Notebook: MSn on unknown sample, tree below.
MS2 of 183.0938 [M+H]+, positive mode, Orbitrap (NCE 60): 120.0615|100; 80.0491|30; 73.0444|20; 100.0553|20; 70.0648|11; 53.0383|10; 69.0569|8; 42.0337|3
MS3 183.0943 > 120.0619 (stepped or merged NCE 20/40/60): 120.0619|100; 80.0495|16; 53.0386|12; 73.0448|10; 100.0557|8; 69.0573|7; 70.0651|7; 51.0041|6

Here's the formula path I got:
C6H13F2N2O2+ -(CH5NO2)-> C5H8F2N+
Which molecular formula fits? C6H12F2N2O2
What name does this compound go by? Eflornithine
Translate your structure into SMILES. NCCCC(N)(C(=O)O)C(F)F
